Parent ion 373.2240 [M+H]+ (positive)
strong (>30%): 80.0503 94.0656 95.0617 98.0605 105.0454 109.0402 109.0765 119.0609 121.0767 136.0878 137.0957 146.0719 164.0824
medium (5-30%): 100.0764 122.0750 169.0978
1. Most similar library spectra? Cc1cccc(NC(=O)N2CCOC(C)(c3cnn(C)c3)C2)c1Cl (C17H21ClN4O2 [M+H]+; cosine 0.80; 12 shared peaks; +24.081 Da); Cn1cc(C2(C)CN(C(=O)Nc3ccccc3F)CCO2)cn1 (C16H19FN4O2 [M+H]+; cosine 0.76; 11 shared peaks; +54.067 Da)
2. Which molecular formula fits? C20H28N4O3
3. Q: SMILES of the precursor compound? Cc1cc(C)cc(OCCNC(=O)N2CCOC(C)(c3cnn(C)c3)C2)c1
4. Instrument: Bruker timsTOF Pro 2
5. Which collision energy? 60 eV
6. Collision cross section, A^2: 182.1
